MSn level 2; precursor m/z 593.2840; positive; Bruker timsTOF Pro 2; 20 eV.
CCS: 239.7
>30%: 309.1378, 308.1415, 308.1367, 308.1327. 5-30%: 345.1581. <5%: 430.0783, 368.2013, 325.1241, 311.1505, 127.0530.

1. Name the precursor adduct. [2M+Na]+
2. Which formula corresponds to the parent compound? C16H19N3O2
3. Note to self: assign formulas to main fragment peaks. 308.1367 C16H19N3NaO2+
4. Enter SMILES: CCCC(NC(=O)c1nccc2c(C)cccc12)C(N)=O
